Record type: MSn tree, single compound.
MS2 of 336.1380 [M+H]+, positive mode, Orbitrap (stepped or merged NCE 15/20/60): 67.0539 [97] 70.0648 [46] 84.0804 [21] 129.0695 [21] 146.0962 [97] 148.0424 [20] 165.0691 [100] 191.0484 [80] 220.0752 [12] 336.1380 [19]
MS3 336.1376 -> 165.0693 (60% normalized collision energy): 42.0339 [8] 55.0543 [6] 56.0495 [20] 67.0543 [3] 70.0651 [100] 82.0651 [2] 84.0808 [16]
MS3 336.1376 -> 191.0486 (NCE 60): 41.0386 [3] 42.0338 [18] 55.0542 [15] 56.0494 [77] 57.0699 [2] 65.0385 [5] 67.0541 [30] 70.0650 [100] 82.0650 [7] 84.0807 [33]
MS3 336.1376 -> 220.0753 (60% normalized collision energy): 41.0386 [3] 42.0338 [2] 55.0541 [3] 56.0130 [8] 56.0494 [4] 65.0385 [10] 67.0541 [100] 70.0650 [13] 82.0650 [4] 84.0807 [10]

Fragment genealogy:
C16H22N3O3S+ -(C11H9NO)-> C5H13N2O2S+
C16H22N3O3S+ -(C10H11N)-> C6H11N2O3S+
C16H22N3O3S+ -(C9H8)-> C7H14N3O3S+
Question: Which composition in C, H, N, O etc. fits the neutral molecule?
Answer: C16H21N3O3S
Question: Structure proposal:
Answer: NS(=O)(=O)CC1CCCN1C(=O)NC1C2Cc3ccccc3C21
